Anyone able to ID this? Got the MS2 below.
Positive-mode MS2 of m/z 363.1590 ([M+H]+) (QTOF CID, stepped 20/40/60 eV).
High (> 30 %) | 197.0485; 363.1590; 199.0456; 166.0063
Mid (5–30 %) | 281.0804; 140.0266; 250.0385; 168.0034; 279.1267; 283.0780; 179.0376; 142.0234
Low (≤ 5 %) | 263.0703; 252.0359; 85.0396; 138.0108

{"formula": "C18H23ClN4O2", "groups": "amide, aniline nitrogen, benzene ring, aryl chloride", "smiles": "Cc1noc(CNc2ccc(C(=O)N(C)C3CCCCC3)c(Cl)c2)n1"}
